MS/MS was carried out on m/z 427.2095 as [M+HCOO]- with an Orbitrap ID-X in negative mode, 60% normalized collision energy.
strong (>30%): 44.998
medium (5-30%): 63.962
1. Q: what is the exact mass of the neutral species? 382.2117
2. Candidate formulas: C20H34N2OS2 (+0.1 ppm), C17H30ClF3N4 (+0.5 ppm), C20H26N6O2 (-1.1 ppm), C19H30N2O6 (+2.4 ppm), C14H32Cl2N8 (-3.7 ppm); 32 CHNOPSFCl formulas within 5 ppm
3. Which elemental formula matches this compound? C20H26N6O2
4. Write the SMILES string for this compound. COc1ccc(CNCC2CC(O)CN2c2cc(N(C)C)ncn2)cc1C#N
